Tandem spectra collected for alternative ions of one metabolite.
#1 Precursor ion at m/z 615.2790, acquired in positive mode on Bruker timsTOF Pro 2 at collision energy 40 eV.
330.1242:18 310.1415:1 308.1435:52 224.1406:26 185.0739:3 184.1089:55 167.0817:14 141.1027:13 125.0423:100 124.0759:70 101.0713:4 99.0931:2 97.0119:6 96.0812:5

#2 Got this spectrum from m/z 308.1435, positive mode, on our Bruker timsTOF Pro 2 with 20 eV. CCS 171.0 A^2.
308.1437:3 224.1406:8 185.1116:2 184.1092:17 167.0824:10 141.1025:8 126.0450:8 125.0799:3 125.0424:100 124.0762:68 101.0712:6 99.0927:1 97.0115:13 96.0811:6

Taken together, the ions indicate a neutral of 307.1359 from 615.2790 as [2M+H]+; 307.1362 from 308.1435 as [M+H]+.
Elemental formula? C15H21N3O2S. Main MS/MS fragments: from the [2M+H]+ precursor, 224.1406 C11H18N3O2+, 184.1089 C8H14N3O2+, 167.0817 C8H11N2O2+, 125.0423 C7H9S+, 124.0759 C7H10NO+. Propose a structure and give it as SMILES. CCC(NC(=O)NC1CC(=O)N(C2CC2)C1)c1cccs1.
